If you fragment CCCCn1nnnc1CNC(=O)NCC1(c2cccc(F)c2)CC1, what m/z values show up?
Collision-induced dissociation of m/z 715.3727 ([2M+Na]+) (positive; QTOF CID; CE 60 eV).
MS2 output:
TALL (>30%): 369.1809
MEDIUM (5-30%): 243.0906 270.1016
SHORT (<5%): 121.0744 204.0857
CCS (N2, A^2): 262.1
